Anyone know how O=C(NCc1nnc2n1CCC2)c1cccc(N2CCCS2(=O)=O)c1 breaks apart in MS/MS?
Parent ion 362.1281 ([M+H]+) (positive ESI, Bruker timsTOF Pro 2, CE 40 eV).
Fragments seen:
+++, 30-100%: 224.038. ++, 5-30%: 104.050	122.072	132.045	196.044	226.037	270.135	362.129. +, 0-5%: 105.071	117.057	132.081.
